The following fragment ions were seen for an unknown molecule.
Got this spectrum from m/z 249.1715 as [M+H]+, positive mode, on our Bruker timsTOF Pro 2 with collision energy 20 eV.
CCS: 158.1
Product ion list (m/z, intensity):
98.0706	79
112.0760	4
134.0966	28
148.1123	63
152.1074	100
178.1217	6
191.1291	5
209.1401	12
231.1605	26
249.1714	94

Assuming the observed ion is [M+H]+, M is 249.1715 - 1.0073 = 248.1642 Da.
We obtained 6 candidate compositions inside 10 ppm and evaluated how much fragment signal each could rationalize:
C13H20N4O +2.1 ppm, 76%
C10H21FN4O2 -2.5 ppm, 1%
C11H25N2O2P -4.6 ppm, 1%
Record: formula C13H20N4O; mass accuracy +2.1 ppm; RDBE 6; chosen by fragment support.
Taking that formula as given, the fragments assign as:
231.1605 C13H19N4+, loss of water (H2O)
152.1074 C9H14NO+, loss of C4H7N3
148.1123 C10H14N+, loss of C3H7N3O
134.0966 C9H12N+, loss of C4H9N3O
98.0706 C4H8N3+, loss of C9H13NO
Formula C13H20N4O - structure CC#CCN1CCCC(O)(Cc2nncn2C)C1.
